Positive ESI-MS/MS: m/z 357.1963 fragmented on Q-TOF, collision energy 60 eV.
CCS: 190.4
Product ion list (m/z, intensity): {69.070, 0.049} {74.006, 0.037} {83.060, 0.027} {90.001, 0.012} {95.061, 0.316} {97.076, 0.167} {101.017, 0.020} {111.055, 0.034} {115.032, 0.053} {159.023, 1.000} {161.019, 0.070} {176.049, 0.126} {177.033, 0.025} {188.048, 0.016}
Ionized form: [M+H]+. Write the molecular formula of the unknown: C16H28N4O3S. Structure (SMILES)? C1CCCC(CCNC(=O)CCNS(=O)(=O)c2cn(C)c(C)n2)C1.
